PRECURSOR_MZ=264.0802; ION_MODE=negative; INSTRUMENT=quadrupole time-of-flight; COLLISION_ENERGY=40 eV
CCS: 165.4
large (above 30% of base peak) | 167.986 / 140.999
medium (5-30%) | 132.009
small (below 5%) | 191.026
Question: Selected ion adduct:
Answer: [M-H]-
Question: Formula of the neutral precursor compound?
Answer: C14H16ClNO2
Question: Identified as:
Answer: N-(3-chloro-4-methoxyphenyl)-2-(cyclopent-2-en-1-yl)acetamide
Question: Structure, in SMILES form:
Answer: COc1ccc(NC(=O)CC2C=CCC2)cc1Cl
